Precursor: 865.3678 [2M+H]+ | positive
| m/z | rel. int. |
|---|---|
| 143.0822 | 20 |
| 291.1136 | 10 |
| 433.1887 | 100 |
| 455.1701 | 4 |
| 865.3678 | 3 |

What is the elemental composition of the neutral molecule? C24H24N4O4
Give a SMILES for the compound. CC(=O)N1CC(NC(=O)C23CCC(=O)N2c2ccccc2C(=O)N3Cc2ccccc2)C1
What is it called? N-(1-acetylazetidin-3-yl)-4-benzyl-1,5-dioxo-1H,2H,3H,3aH,4H,5H-pyrrolo[1,2-a]quinazoline-3a-carboxamide
MS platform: Bruker timsTOF Pro 2
Which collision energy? 20 eV
CCS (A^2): 276.1
